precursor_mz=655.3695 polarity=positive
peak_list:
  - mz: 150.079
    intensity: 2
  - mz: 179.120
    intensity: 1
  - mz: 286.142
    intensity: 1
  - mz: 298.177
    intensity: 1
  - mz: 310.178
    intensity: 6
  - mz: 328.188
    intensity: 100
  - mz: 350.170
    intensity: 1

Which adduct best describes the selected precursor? [2M+H]+. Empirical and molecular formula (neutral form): C16H21N7O. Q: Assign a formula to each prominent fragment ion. 328.188 C16H22N7O+, 310.178 C16H20N7+. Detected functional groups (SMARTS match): pyrazole, pyrimidine. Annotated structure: Cc1cc(NC2CCOC2c2ccnn2C(C)C)n2ncnc2n1. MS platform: Bruker timsTOF Pro 2. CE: 40 eV. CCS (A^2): 271.7.
